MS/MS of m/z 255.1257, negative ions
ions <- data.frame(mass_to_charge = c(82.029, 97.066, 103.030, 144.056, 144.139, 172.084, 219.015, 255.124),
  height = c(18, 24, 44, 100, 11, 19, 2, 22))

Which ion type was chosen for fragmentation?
[M-H]-
Formula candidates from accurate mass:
C14H16N4O (+2.2 ppm), C10H21FO6 (+3.0 ppm), C7H13FN10 (+8.2 ppm); 14 CHNOPSFCl formulas within 10 ppm
Formula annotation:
C14H16N4O
Which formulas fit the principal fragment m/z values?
144.056 C8H6N3-, 103.030 C6H3N2-, 97.066 C6H9O-, 82.029 C4H4NO-
To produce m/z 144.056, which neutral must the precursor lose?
C6H9NO
Ring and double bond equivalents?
9
Best-matching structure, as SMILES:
N#Cc1ccc(N2CCCC2C(=O)NC2CC2)cn1
Which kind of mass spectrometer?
Bruker timsTOF Pro 2
Collision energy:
20 eV
Collision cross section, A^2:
173.3
